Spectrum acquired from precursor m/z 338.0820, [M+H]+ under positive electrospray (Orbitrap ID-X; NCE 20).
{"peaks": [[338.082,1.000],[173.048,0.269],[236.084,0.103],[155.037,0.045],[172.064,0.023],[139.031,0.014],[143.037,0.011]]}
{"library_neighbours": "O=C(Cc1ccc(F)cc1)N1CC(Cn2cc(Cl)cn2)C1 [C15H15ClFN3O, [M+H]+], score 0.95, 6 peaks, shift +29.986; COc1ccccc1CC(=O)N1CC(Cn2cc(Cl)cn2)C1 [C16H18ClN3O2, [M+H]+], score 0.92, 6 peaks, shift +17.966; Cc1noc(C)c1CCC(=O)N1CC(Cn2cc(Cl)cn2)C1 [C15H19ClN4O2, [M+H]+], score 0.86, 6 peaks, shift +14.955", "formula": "C16H17Cl2N3O", "fragments": "236.084 C13H15ClNO+; 155.037 C7H8ClN2+", "smiles": "O=C(CCc1cccc(Cl)c1)N1CC(Cn2cc(Cl)cn2)C1"}
